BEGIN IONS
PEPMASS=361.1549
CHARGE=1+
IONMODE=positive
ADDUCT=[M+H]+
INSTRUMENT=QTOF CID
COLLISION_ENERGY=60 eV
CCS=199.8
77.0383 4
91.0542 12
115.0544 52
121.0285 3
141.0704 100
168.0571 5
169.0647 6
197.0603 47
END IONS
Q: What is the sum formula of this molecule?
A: C22H20N2O3
Q: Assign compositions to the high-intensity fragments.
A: 197.0603 C13H9O2+, 169.0647 C12H9O+, 168.0571 C12H8O+, 141.0704 C11H9+, 91.0542 C7H7+
Q: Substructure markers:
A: 91.0542 = benzyl/tropylium, 77.0383 = phenyl
Q: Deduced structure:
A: O=C(CNC(=O)c1ccc(Oc2ccccc2)cc1)NCc1ccccc1
Q: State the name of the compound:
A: N-benzyl-2-[(4-phenoxyphenyl)formamido]acetamide
